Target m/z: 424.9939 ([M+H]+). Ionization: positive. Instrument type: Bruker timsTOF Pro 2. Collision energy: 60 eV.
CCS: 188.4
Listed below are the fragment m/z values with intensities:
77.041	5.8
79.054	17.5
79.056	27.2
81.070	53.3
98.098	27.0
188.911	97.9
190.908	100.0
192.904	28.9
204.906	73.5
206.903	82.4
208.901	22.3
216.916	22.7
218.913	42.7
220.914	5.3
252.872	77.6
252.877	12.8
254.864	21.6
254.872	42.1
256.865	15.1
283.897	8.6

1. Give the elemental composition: C14H18BrClN2O4S
2. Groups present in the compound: amide; alcohol; sulfonamide; benzene ring; piperidine; aryl chloride; aryl bromide
3. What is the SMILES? c1cc(S(=O)(=O)NCC(=O)N2CCC(C)(O)CC2)c(Cl)cc1Br
